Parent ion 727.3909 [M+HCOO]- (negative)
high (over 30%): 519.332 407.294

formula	C36H58O12
fragments	519.332 C30H47O7-; 407.294 C28H39O2-
class	Prenol lipids / Triterpenoids
groups	ester, alcohol, glycoside
smiles	CC1(C)CCC2(C(=O)OC3OC(CO)C(O)C(O)C3O)CCC3(C)C(=CCC4C5(C)CC(O)C(O)C(CO)(CO)C5CCC43C)C2C1O
instrument	Orbitrap ID-X
collision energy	merged NCE 20/30/60
